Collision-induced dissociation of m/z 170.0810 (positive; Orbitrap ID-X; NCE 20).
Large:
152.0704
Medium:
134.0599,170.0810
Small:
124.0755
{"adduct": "[M+H]+", "candidate_formulas": "C6H13F2NS (+0.3 ppm), C8H11NO3 (-1.0 ppm)", "formula": "C8H11NO3", "fragments": "152.0704 C8H10NO2+; 134.0599 C8H8NO+", "neutral_losses": "H2O (water) to 152.0704; H4O2 (two waters) to 134.0599", "class": "Pyridoxines", "np_class": "Alkaloids / Nicotinic acid alkaloids", "smiles": "C(O)c1cnc(C)c(O)c1CO", "name": "pyridoxine"}
